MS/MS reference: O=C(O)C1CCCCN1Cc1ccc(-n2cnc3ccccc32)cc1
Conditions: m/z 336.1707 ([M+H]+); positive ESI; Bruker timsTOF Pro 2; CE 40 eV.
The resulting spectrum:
msms <- data.frame(mz = c(207.0923, 208.0990, 209.1066, 288.1479, 290.1649, 292.1812, 308.1751, 336.1711),
  rel_int = c(525, 1000, 825, 73, 62, 150, 660, 278))
Collision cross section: 188.2
